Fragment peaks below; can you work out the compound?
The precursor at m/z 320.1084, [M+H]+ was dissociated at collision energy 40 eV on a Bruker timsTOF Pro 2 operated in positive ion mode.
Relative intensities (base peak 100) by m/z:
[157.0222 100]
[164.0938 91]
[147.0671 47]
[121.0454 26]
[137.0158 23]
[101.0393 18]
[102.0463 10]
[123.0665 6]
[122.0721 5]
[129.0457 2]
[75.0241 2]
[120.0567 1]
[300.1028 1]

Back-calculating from [M+H]+, 320.1084 - 1.0073 yields a neutral mass of 319.1011 Da.
Elemental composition C15H15ClFN5 (+3.5 ppm, RDBE 10), picked from 60 formulas within 10 ppm.
Fragment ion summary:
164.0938 C7H10N5+, loss of C8H6ClF
157.0222 C8H7ClF+, loss of C7H9N5
147.0671 C7H7N4+, loss of C8H9ClFN
137.0158 C8H6Cl+, loss of C7H10FN5
121.0454 C8H6F+, loss of C7H10ClN5
101.0393 C8H5+, loss of C7H11ClFN5
Q: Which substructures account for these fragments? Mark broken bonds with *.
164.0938 *Nc1nc(C)nc2c1cnn2C
157.0222 *C(C)c1ccc(F)cc1Cl
147.0671 *c1nc(C)nc2c1cnn2C
137.0158 *c1ccc(C(*)C)c(Cl)c1
The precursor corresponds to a C15H15ClFN5 species with structure Cc1nc(NC(C)c2ccc(F)cc2Cl)c2cnn(C)c2n1.
